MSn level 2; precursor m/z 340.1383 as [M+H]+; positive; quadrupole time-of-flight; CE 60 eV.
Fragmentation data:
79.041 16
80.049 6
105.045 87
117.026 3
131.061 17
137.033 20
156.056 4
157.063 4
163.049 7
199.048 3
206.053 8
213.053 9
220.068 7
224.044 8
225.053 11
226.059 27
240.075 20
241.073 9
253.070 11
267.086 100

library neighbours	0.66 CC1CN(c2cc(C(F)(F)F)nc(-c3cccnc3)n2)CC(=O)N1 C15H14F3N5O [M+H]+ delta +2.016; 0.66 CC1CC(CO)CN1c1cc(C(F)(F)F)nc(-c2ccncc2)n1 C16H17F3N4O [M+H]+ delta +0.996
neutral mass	339.1307
formula	C15H16F3N5O
fragments	267.086 C12H10F3N4+; 253.070 C11H8F3N4+; 226.059 C10H7F3N3+; 224.044 C10H5F3N3+; 156.056 C9H6N3+; 80.049 C5H6N+
smiles	CC(Nc1cc(C(F)(F)F)nc(-c2ccncc2)n1)C(=O)N(C)C
